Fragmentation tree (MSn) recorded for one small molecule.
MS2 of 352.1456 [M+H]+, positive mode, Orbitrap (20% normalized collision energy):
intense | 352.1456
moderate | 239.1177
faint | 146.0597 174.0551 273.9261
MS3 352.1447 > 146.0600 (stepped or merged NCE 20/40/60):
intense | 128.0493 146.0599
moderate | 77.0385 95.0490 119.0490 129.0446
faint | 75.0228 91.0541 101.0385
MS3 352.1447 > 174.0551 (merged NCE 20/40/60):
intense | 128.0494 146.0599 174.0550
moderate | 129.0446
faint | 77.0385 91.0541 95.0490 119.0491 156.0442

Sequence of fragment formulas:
C20H19FN3O2+ -(C11H11FN2O)-> C9H8NO+
FORMULA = C20H18FN3O2
SMILES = O=C(c1ccc2ccccc2n1)N1CCC(COc2ccc(F)cn2)C1
NAME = 2-(3-{[(5-fluoropyridin-2-yl)oxy]methyl}pyrrolidine-1-carbonyl)quinoline
